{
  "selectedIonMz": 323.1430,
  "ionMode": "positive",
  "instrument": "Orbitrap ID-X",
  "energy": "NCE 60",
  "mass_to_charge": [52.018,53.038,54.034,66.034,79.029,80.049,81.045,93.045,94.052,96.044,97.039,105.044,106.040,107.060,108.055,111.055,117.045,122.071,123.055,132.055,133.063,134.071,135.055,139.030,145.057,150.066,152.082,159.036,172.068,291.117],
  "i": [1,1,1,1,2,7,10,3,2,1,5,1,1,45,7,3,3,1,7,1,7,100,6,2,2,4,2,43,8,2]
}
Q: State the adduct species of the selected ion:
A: [M+H]+
Q: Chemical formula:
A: C14H16F2N6O
Q: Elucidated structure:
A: CN(C(=O)c1cn(C)nc1C(F)F)C1CN(c2cnccn2)C1
